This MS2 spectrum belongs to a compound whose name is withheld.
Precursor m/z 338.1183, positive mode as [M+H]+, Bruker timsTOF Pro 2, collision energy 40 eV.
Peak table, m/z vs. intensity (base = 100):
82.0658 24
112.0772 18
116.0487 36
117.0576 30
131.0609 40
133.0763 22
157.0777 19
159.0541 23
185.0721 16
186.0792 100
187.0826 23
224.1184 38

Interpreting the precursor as [M+H]+ gives M = 338.1183 - 1.0073, i.e. 337.1110 Da.
Taking C15H19N3O4S from the 67 candidates at 10 ppm (+4.1 ppm error, RDBE 8).
Formulas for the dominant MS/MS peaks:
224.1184 C14H14N3+, loss of CH6O4S
185.0721 C11H9N2O+, loss of C4H11NO3S
159.0541 C9H7N2O+, loss of C6H13NO3S
157.0777 C10H9N2+, loss of C5H11NO4S
133.0763 C8H9N2+, loss of C7H11NO4S
131.0609 C8H7N2+, loss of C7H13NO4S
82.0658 C5H8N+, loss of C10H12N2O4S
Confirmed: COCc1ccccc1-c1noc(CC2CNCCS2(=O)=O)n1 (C15H19N3O4S).
